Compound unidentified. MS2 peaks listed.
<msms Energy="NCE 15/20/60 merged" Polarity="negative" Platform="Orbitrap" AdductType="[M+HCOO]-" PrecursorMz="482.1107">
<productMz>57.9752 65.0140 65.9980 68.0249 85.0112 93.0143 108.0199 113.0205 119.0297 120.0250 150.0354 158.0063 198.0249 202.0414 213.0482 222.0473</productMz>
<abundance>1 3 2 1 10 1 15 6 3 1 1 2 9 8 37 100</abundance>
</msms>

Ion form [M+HCOO]-; neutral M computed as 482.1107 - 44.9982 = 437.1125.
5 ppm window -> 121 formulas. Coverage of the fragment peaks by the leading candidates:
C15H17FN9O4P 0.0 ppm, 95%
C16H17ClFN9O3 -0.4 ppm, 95%
C22H17F2N5OS +0.7 ppm, 100%
C24H21ClFN3S -0.9 ppm, 97%
Record: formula C22H17F2N5OS; mass accuracy +0.7 ppm; RDBE 16; chosen by fragment support.
Here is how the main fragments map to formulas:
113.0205 C6H3F2-, loss of C17H15N5O3S
108.0199 C4H2N3O-, loss of C19H16F2N2O2S
Parts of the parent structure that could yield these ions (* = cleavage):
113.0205 *c1cc(F)ccc1F
108.0199 *C(*)(O)Cn1cncn1
Final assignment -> Isavuconazole, C22H17F2N5OS, CC(c1nc(-c2ccc(C#N)cc2)cs1)C(O)(Cn1cncn1)c1cc(F)ccc1F
